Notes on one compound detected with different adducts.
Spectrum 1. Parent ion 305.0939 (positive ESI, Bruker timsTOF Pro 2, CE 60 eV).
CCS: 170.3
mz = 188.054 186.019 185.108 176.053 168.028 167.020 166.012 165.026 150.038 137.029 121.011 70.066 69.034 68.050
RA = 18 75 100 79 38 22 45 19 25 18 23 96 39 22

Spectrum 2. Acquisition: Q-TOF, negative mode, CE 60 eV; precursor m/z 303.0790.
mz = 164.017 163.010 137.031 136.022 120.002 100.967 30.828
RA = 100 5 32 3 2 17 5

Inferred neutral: 304.0866 from 305.0939 as [M+H]+; 304.0863 from 303.0790 as [M-H]-
Assigned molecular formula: C13H15F3N2OS. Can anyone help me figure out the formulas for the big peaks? from the [M+H]+ precursor, 176.053 C10H10NS+; 168.028 C8H7FNS+; 166.012 C8H5FNS+; 70.066 C4H8N+; 69.034 C4H5O+. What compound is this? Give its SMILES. S(c1cc(C)ccc1NC(=O)C1CCNC1)C(F)(F)F.
